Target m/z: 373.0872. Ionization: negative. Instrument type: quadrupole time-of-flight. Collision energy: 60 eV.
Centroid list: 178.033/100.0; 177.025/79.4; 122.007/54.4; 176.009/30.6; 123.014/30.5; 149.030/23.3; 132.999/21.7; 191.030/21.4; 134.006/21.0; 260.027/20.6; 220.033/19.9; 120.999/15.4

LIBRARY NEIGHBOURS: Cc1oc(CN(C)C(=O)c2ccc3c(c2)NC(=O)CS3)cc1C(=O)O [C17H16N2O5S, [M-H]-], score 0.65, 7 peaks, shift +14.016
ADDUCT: [M-H]-
NEUTRAL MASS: 374.0936
FORMULA: C18H18N2O5S
FRAGMENTS: 191.030 C9H7N2OS-, 178.033 C9H8NOS-, 177.025 C9H7NOS-, 132.999 C7H3NS-, 122.007 C6H4NS-
SMILES: Cc1oc(CN(C)C(=O)c2ccc3c(c2)NC(=O)C(C)S3)cc1C(=O)O
